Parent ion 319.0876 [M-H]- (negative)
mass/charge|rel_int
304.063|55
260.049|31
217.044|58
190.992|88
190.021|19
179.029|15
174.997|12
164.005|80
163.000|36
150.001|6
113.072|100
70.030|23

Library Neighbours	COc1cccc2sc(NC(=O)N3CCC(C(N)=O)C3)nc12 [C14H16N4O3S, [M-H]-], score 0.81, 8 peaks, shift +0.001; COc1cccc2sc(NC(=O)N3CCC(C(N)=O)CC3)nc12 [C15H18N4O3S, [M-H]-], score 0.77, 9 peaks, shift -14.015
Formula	C14H16N4O3S
Fragments	190.992 C8H3N2O2S-, 164.005 C7H4N2OS-, 113.072 C5H9N2O-
Rdbe	9
Smiles	COc1ccc2nc(NC(=O)N3CCC(C(N)=O)C3)sc2c1
Name	N1-(6-methoxy-1,3-benzothiazol-2-yl)pyrrolidine-1,3-dicarboxamide
Instrument	Bruker timsTOF Pro 2
Collision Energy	40 eV
Ccs	177.3
